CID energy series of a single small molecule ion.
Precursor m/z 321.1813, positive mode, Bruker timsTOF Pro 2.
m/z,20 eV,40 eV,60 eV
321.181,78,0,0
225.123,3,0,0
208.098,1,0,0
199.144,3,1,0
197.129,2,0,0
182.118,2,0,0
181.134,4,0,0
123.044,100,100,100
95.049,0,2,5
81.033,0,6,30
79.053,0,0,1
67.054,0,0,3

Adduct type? [M+H]+
For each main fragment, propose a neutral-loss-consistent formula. 123.044 C7H7O2+; 81.033 C5H5O+
Elemental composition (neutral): C17H24N2O4
Structure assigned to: (2R,3S)-2-[1-(2,5-dimethylfuran-3-carbonyl)piperidin-4-yl]oxolane-3-carboxamide
Give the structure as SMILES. Cc1cc(C(=O)N2CCC(C3OCCC3C(N)=O)CC2)c(C)o1
